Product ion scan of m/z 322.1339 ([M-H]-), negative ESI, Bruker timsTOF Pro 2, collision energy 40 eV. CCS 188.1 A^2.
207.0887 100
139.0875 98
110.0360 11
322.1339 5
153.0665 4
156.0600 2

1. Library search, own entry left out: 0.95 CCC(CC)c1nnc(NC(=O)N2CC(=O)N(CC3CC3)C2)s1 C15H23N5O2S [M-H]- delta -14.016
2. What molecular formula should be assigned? C14H21N5O2S
3. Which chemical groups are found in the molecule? lactam; urea
4. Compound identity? N-(5-tert-butyl-1,3,4-thiadiazol-2-yl)-3-(cyclopropylmethyl)-4-oxoimidazolidine-1-carboxamide
5. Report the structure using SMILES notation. CC(C)(C)c1nnc(NC(=O)N2CC(=O)N(CC3CC3)C2)s1
